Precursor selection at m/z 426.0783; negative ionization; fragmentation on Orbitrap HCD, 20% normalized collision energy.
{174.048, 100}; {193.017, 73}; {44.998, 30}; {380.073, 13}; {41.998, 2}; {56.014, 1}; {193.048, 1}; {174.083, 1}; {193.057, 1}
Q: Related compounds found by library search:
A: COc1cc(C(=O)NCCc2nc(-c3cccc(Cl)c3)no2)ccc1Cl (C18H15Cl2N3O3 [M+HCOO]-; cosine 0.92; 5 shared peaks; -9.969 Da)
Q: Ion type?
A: [M+HCOO]-
Q: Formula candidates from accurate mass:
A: C18H20ClNO4S (-0.2 ppm), C15H14F2N5O3P (-0.4 ppm), C16H14ClF2N5O2 (-0.8 ppm), C16H19N3O4S2 (-4.2 ppm); 73 CHNOPSFCl formulas within 5 ppm
Q: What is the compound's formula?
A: C16H14ClF2N5O2
Q: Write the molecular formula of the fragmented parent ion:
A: C17H15ClF2N5O4-
Q: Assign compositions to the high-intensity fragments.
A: 380.073 C16H13ClF2N5O2-
Q: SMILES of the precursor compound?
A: Cn1cc(C(=O)NCCc2nc(-c3ccc(Cl)cc3)no2)c(C(F)F)n1
